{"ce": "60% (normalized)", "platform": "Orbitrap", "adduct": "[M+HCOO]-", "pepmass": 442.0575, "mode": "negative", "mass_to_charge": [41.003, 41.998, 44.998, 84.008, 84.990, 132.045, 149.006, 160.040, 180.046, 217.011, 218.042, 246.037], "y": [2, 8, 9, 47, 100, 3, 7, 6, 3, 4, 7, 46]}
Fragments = 246.037 C13H6F2NO2-, 180.046 C12H6NO-, 84.990 CF3O-, 84.008 C3H2NO2-, 41.998 CNO-
Diagnostic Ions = 41.998 = cyanate
Formula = C18H14F3NO4S
Rdbe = 11
Smiles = O=C(NCC(O)c1ccc(-c2cccs2)o1)c1ccc(OC(F)(F)F)cc1
